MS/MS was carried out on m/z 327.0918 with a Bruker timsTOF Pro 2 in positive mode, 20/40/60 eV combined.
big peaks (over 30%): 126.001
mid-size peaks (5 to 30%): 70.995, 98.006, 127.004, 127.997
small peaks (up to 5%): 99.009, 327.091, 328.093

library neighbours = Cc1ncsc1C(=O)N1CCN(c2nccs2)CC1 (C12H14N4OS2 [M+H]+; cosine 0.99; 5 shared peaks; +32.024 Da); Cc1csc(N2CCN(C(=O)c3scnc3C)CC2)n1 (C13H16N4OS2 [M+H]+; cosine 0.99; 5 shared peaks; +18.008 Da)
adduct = [M+H]+
candidate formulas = C16H14N4O2S (+2.4 ppm), C8H13ClF2N8O2 (+8.3 ppm), C14H24Cl2O2S (-8.8 ppm), C21H14N2S (-10.0 ppm); 84 CHNOPSFCl formulas within 10 ppm
formula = C16H14N4O2S
precursor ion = C16H15N4O2S+
fragments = 98.006 C4H4NS+
rdbe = 12
smiles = c1(C)ncsc1-c1nc(-c2cccc(NC(=O)C3CC3)c2)no1
